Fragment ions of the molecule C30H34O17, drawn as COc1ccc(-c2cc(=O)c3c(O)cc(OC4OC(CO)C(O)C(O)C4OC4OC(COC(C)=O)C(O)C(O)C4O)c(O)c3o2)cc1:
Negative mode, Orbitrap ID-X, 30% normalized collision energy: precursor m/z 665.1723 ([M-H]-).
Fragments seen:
```text
299.0543[1.000]
73.0291[0.063]
298.0467[0.047]
101.0239[0.042]
59.0134[0.034]
```
